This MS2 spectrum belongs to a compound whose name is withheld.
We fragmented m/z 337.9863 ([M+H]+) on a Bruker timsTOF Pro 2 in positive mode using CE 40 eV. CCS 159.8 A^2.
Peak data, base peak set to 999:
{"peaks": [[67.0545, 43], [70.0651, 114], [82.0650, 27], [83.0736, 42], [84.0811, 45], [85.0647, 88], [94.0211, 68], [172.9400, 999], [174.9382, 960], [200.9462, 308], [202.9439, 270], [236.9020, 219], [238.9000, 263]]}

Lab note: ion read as [M+H]+, so M = 337.9863 - 1.0073 = 336.9790 Da.
The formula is C11H13BrFNO3S (+2.0 ppm, RDBE 5).
Consistent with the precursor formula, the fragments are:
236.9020 C6H3BrFO2S+, loss of C5H11NO
172.9400 C6H3BrF+, loss of C5H11NO3S
94.0211 C6H3F+, loss of C5H11BrNO3S
85.0647 C5H9O+, loss of C6H5BrFNO2S
84.0811 C5H10N+, loss of C6H4BrFO3S
70.0651 C4H8N+, loss of C7H6BrFO3S; pyrrolinium (proline/pyrrolidine immonium)
67.0545 C5H7+, loss of C6H7BrFNO3S
Confirmed: O=S(=O)(c1ccc(F)c(Br)c1)N1CCCC1CO (C11H13BrFNO3S).
